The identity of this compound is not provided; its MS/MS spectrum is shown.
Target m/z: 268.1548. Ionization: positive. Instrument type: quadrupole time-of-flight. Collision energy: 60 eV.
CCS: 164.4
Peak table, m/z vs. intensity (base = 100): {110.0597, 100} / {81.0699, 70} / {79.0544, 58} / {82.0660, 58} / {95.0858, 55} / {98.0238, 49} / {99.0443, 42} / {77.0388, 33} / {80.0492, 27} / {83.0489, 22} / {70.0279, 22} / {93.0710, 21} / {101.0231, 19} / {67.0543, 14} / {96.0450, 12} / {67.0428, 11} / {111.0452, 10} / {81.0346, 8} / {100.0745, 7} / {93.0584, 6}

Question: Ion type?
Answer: [M+H]+
Question: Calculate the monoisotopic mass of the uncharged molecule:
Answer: 267.1471
Question: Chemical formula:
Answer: C14H21NO4
Question: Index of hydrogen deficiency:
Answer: 5
Question: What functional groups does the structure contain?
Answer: carboxylic acid, amide, alcohol, piperidine
Question: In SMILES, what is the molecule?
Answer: O=C(CC1=CCCCC1)N1CCC(O)(C(=O)O)CC1
